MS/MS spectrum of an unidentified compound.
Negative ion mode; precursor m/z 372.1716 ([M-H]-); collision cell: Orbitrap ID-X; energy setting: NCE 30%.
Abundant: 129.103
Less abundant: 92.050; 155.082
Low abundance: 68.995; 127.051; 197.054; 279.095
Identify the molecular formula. C20H24FN3O3. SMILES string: CCCNC(=O)C(C)NC(=O)NCc1cccc(Oc2ccccc2F)c1.
